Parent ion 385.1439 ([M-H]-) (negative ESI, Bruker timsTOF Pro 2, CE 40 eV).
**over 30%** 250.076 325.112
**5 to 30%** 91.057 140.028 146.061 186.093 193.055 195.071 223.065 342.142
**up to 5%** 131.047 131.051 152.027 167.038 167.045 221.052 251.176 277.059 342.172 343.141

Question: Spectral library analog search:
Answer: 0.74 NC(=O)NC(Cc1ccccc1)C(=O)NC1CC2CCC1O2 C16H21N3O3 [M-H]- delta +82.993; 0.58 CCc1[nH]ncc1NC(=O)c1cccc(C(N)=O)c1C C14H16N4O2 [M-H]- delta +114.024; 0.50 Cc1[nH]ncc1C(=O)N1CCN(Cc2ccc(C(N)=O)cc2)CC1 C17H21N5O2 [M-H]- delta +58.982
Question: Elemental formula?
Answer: C20H23ClN4O2
Question: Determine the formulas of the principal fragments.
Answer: 325.112 C19H18ClN2O-; 250.076 C12H13ClN3O-; 223.065 C11H12ClN2O-; 195.071 C10H12ClN2-; 186.093 C12H12NO-
Question: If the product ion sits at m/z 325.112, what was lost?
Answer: CH4N2O
Question: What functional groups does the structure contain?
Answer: amide; aniline nitrogen; urea; benzene ring; pyrrolidine; aryl chloride
Question: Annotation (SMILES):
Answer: NC(=O)NC(Cc1ccccc1)C(=O)NC1CCN(c2ccc(Cl)cc2)C1
